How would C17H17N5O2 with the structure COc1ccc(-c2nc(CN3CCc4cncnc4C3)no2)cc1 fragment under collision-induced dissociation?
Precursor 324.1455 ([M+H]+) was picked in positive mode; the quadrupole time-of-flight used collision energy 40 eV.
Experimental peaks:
# large (over 30%)
148.0875
# medium (5 to 30%)
119.0608; 135.0444
# small (up to 5%)
92.0499; 120.0679; 121.0760; 134.0663
Ion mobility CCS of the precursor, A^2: 181.6
